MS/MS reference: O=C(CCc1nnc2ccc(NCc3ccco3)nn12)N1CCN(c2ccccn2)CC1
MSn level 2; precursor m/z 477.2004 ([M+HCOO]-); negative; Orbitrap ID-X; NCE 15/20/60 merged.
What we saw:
strong (>30%): 173.046 431.195 [C22H23N8O2-]
medium (5-30%): 145.051 336.157 [C17H18N7O-]
weak (<5%): 146.035 351.168 [C17H19N8O-]
